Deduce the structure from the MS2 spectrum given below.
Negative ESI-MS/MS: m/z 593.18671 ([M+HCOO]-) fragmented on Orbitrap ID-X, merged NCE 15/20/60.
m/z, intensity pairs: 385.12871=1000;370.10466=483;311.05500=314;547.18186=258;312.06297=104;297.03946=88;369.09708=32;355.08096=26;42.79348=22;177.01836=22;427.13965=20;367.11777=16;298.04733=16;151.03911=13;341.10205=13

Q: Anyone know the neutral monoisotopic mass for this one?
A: 548.1894
Q: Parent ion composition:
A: C28H33O14-
Q: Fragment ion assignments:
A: 547.18186 C27H31O12-; 385.12871 C21H21O7-; 370.10466 C20H18O7-; 369.09708 C20H17O7-; 312.06297 C17H12O6-; 311.05500 C17H11O6-; 297.03946 C16H9O6-
Q: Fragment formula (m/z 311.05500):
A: C17H11O6-
Q: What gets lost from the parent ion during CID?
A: CH2O2 (formic acid from the adduct) to 547.18186
Q: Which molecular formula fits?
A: C27H32O12
Q: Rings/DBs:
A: 12
Q: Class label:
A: Phenylpropanoids and polyketides / Flavonoids
Q: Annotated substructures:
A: phenol; alcohol; methoxy; glycoside; benzene ring
Q: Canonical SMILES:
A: COc1ccc(-c2oc3c(CCC(C)(C)O)c(OC4OC(CO)C(O)C(O)C4O)cc(O)c3c(=O)c2O)cc1
Q: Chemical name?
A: Maohuoside A
